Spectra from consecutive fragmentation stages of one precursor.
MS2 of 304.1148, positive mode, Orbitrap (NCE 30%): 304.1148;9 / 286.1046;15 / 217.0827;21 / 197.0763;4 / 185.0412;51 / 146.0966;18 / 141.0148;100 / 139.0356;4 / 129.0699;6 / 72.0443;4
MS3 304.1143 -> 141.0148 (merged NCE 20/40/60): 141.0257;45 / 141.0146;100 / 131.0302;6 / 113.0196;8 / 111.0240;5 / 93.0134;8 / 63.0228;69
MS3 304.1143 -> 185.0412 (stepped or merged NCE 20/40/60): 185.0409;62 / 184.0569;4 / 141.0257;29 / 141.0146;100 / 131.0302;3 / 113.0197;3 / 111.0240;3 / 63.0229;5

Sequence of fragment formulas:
C17H16F2NO2+ -(C10H13NO)-> C7H3F2O+
C17H16F2NO2+ -(C8H9N)-> C9H7F2O2+
Name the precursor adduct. [M+H]+. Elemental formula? C17H15F2NO2. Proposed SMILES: O=C(c1c(F)cccc1F)N1CCOC(c2ccccc2)C1.
